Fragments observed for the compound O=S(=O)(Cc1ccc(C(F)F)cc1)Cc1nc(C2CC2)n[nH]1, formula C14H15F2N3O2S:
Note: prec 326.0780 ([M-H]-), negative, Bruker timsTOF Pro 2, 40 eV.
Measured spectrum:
high (over 30%): 141.052 [C8H7F2-] 121.046 [C8H6F-]. mid (5 to 30%): 101.039 [C8H5-] 82.962. low (up to 5%): 101.043.
CCS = 174.1
